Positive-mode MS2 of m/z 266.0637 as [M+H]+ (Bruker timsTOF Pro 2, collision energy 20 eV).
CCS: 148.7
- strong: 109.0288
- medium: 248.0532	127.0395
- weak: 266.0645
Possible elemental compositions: C10H10F3NO4 (+0.9 ppm), C8H7N7O4 (+1.8 ppm), C6H15ClF2N3O2P (+2.2 ppm), C5H14ClF2N5OS (-4.3 ppm), C11H11F4NS (+6.0 ppm); 28 CHNOPSFCl formulas within 10 ppm. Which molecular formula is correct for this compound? C10H10F3NO4. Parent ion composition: C10H11F3NO4+. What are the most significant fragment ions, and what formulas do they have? 248.0532 C10H9F3NO3+, 109.0288 C6H5O2+. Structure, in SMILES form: C(F)(F)(F)C(CC(=O)O)NC(=O)c1occc1C.
